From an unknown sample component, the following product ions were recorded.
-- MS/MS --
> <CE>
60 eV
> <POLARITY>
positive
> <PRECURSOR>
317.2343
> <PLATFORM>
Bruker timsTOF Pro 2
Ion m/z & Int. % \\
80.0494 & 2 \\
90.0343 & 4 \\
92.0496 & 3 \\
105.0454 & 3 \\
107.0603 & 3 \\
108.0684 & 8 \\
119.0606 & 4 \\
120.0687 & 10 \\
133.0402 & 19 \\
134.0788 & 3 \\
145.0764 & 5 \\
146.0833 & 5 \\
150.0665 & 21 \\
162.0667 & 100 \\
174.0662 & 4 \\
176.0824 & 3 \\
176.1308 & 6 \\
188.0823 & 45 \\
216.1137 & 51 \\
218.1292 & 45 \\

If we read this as [M+H]+, the neutral should be 317.2343 - 1.0073 = 316.2270 Da.
Got 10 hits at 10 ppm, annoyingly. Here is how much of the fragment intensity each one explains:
C15H29FN4O2 -1.4 ppm, 3%
C18H28N4O +2.3 ppm, 97%
C8H26F2N10O +3.5 ppm, 43%
C11H25FN10 +7.1 ppm, 9%
Going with C18H28N4O here - most fragments fit it, +2.3 ppm off, RDBE 7.
Fragment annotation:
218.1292 C12H16N3O+, loss of C6H13N
216.1137 C12H14N3O+, loss of C6H15N
188.0823 C10H10N3O+, loss of C8H19N
176.1308 C11H16N2+, loss of C7H13N2O
162.0667 C8H8N3O+, loss of C10H21N
150.0665 C7H8N3O+, loss of C11H21N
133.0402 C7H5N2O+, loss of C11H24N2
120.0687 C7H8N2+, loss of C11H21N2O
108.0684 C6H8N2+, loss of C12H21N2O
Which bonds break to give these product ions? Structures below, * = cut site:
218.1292 *C(=O)NCc1ccnc(N2CCCCC2)c1
216.1137 *C(=O)NCc1ccnc(N2CCCCC2)c1
176.1308 *Cc1ccnc(N2CCCCC2)c1
162.0667 *c1cc(CNC(=O)N(*)C)ccn1
This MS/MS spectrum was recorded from CN(CC1CCC1)C(=O)NCc1ccnc(N2CCCCC2)c1, which has the formula C18H28N4O.
